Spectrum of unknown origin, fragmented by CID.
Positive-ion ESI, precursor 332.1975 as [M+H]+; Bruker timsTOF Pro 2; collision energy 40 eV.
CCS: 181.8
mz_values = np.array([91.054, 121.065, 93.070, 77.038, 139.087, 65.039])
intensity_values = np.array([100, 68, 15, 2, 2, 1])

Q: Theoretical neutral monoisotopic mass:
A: 331.1896
Q: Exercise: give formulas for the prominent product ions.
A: 121.065 C8H9O+, 93.070 C7H9+, 91.054 C7H7+
Q: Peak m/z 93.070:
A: C7H9+
Q: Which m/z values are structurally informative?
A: 91.054 = benzyl/tropylium, 77.038 = phenyl
Q: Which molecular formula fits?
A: C18H25N3O3
Q: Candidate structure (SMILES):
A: c1(OC)ccccc1CNC1CCOC1c1cnn(CCOC)c1
Q: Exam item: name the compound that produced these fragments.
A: (2R,3S)-2-[1-(2-methoxyethyl)-1H-pyrazol-4-yl]-N-[(2-methoxyphenyl)methyl]oxolan-3-amine
